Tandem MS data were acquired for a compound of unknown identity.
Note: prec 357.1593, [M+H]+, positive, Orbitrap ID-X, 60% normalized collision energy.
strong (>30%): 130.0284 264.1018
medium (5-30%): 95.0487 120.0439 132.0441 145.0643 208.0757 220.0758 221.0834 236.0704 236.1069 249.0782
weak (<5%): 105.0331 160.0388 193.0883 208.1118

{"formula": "C23H20N2O2", "smiles": "CC1Cc2cc(C3Nc4ccccc4C(=O)N3c3ccccc3)ccc2O1"}
